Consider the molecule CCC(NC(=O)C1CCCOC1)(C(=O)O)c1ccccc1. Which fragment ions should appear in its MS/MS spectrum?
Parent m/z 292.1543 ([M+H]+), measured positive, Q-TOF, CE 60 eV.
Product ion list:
Ion m/z,height,assignment
91.0546,1.00,C7H7+
79.0547,0.94,C6H7+
134.0969,0.88,C9H12N+
117.0705,0.73,C9H9+
115.0547,0.70,C9H7+
77.0386,0.49,C6H5+
107.0495,0.27,C7H7O+
119.0733,0.12,C8H9N+
